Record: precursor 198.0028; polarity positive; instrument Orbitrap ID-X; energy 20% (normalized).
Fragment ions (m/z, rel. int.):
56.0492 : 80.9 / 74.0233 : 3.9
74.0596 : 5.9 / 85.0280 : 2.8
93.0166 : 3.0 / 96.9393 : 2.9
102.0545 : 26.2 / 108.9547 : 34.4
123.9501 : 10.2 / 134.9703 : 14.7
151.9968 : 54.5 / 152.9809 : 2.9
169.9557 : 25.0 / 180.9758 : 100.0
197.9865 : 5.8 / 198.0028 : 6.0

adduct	[M+H]+
formula	C5H11NO2Se
smiles	C[Se]CCC(N)C(=O)O
name	L-selenomethionine
